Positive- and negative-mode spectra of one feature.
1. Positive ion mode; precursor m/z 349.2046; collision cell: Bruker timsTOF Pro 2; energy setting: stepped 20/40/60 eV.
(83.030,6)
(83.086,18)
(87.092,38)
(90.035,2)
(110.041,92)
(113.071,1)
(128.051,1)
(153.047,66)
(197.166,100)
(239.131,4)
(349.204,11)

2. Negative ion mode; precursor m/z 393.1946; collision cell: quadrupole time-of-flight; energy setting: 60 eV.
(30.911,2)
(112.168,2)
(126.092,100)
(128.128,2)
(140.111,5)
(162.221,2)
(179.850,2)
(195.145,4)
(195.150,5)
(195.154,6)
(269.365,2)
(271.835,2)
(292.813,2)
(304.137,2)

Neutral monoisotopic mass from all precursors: 348.1973 from 349.2046 as [M+H]+; 348.1964 from 393.1946 as [M+HCOO]-.
formula: C18H25FN4O2
fragments: from the [M+H]+ precursor, 197.166 C11H21N2O+, 153.047 C7H6FN2O+, 110.041 C6H5FN+, 87.092 C4H11N2+, 83.086 C6H11+
smiles: c1(CNC(=O)N2CCN(C(=O)C3CCCCC3)CC2)ccc(F)cn1
